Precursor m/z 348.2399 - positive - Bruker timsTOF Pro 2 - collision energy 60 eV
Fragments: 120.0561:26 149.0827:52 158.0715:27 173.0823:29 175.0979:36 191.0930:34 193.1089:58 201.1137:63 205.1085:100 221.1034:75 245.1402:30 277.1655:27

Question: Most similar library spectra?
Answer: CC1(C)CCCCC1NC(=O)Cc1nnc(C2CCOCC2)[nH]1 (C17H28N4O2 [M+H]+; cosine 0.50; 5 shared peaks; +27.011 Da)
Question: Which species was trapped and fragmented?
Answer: [M+H]+
Question: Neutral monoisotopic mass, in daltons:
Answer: 347.2321
Question: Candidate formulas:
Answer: C18H29N5O2 (+1.4 ppm), C15H30FN5O3 (-1.9 ppm), C18H37NOS2 (+2.8 ppm); 13 CHNOPSFCl formulas within 10 ppm
Question: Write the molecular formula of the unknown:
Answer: C18H29N5O2
Question: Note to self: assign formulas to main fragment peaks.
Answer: 245.1402 C13H17N4O+, 221.1034 C10H13N4O2+, 205.1085 C10H13N4O+, 201.1137 C11H13N4+, 193.1089 C9H13N4O+, 191.0930 C9H11N4O+, 175.0979 C9H11N4+, 149.0827 C7H9N4+
Question: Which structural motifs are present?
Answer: methoxy; tertiary amine; morpholine; pyrrolidine; pyrimidine
Question: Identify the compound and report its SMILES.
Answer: C1CCN(CC2CC(OC)CN2c2ccnc(N3CCOCC3)n2)C1
Question: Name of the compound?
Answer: 4-{4-[(2S,4S)-4-methoxy-2-[(pyrrolidin-1-yl)methyl]pyrrolidin-1-yl]pyrimidin-2-yl}morpholine
